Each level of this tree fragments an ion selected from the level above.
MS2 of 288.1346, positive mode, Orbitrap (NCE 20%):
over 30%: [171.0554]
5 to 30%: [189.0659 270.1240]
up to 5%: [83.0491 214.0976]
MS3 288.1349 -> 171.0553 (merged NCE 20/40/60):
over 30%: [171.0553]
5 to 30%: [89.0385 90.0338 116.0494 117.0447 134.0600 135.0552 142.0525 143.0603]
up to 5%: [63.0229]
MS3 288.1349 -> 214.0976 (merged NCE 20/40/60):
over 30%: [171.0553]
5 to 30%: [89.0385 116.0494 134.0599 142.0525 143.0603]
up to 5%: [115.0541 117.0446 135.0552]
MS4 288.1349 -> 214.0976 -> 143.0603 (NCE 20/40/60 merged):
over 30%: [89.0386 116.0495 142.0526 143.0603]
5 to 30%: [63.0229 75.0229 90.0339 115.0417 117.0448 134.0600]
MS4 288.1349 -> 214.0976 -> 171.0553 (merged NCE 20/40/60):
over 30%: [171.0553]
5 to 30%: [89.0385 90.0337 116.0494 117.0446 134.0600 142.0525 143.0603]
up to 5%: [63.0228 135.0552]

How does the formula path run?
C15H18N3O3+ -(C5H11NO2)-> C10H7N2O+
C15H18N3O3+ -(C3H6O2)-> C12H12N3O+ -(C3H5NO)-> C9H7N2+
C15H18N3O3+ -(C3H6O2)-> C12H12N3O+ -(C2H5N)-> C10H7N2O+
Q: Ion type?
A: [M+H]+
Q: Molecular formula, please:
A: C15H17N3O3
Q: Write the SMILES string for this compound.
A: CC(NC(=O)c1ccc(-n2cccn2)cc1)C(C)C(=O)O
Q: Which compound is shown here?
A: 2-methyl-3-{[4-(1H-pyrazol-1-yl)phenyl]formamido}butanoic acid
